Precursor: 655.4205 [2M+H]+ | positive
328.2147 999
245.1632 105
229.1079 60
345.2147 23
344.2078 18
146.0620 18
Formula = C18H25N5O
Fragments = 328.2147 C18H26N5O+; 245.1632 C15H21N2O+; 229.1079 C12H13N4O+
Rdbe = 9
Smiles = Cc1cc(C(=O)N2CCCC(C)C2)ccc1NCc1ncnn1C
Instrument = Bruker timsTOF Pro 2
Collision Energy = 40 eV
Ccs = 251.0
